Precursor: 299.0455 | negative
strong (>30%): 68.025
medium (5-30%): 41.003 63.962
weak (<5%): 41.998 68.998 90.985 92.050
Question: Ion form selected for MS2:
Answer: [M-H]-
Question: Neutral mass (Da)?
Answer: 300.0528
Question: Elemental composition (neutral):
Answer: C10H12N4O5S
Question: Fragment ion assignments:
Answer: 68.998 C3HO2-; 68.025 C2H2N3-; 63.962 O2S-; 41.998 CNO-; 41.003 C2HO-
Question: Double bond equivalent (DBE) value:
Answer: 7
Question: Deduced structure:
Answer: CC1(Cn2ccnn2)C(C(=O)O)N2C(=O)CC2S1(=O)=O
Question: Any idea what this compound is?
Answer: Tazobactam
Question: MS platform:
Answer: Orbitrap ID-X
Question: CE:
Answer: NCE 60%
